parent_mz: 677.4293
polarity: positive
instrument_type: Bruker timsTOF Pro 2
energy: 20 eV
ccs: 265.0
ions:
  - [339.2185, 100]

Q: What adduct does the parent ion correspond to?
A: [2M+H]+
Q: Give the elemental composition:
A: C20H26N4O
Q: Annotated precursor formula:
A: C40H53N8O2+
